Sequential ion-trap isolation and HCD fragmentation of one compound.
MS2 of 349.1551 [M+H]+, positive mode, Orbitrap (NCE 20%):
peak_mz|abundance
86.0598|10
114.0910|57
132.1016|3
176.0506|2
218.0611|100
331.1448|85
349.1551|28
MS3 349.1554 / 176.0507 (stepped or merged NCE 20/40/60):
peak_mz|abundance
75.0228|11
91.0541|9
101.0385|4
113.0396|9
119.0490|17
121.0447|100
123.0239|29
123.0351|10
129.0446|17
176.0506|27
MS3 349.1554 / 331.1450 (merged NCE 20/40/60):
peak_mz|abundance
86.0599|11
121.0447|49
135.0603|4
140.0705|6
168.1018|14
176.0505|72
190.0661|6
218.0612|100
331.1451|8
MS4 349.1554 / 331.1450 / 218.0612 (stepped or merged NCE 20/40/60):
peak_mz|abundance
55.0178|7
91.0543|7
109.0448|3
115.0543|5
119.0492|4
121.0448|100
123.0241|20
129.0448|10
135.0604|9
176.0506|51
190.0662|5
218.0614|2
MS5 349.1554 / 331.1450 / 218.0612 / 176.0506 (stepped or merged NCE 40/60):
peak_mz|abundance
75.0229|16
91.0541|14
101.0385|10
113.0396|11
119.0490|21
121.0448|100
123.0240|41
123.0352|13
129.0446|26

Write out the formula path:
C18H22FN2O4+, minus C8H15NO3 gives C10H7FNO+
C18H22FN2O4+, minus H2O gives C18H20FN2O3+, minus C6H11NO gives C12H9FNO2+, minus C2H2O gives C10H7FNO+
Deduce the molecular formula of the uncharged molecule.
C18H21FN2O4
Annotation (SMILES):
O1CCN(C(=O)CCc2ncc(-c3ccccc3F)o2)C(CCO)C1
